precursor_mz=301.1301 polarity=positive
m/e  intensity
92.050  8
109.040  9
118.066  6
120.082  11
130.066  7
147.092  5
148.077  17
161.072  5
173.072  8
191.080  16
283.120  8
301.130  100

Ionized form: [M+H]+
neutral_monoisotopic_mass: 300.1222
What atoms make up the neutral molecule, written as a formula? C15H16N4O3
double_bond_equivalents: 10
Anyone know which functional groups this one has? amide; pyridine; pyrimidine
Structure, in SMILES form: Cc1cc(C(=O)NC2CCOC2c2cccnc2)nc(O)n1
Which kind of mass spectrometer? Bruker timsTOF Pro 2
Which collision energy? 20/40/60 eV combined
CCS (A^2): 174.8
